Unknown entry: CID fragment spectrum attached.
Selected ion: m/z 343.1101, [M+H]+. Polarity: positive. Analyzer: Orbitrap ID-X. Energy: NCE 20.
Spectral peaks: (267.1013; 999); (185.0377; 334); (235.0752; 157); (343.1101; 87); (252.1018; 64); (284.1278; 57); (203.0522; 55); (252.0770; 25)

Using [M+H]+, the arithmetic 343.1101 - 1.0073 gives 342.1028 Da for M.
At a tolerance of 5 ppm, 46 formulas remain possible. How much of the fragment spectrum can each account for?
C18H18N2O3S -2.9 ppm, 99%
C9H20FN6O3PS -3.2 ppm, 99%
C10H20ClFN6O2S -3.7 ppm, 99%
Fragment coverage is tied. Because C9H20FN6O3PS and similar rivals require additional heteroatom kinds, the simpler C18H18N2O3S is chosen (-2.9 ppm; RDBE 11).
Which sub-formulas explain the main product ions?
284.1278 C17H18NO3+, loss of CHNS
267.1013 C17H15O3+, loss of CH4N2S
252.1018 C16H14NO2+, loss of C2H5NOS
235.0752 C16H11O2+, loss of C2H8N2OS
185.0377 C7H9N2O2S+, loss of C11H10O
Candidate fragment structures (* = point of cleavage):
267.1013 *C(C)=C(C(=O)OC)C(*)c1ccc(OC)c2ccccc12
185.0377 *C1NC(=S)NC(C)=C1C(=O)OC
ID: COC(=O)C1=C(C)NC(=S)NC1c1ccc(OC)c2ccccc12  FORMULA: C18H18N2O3S
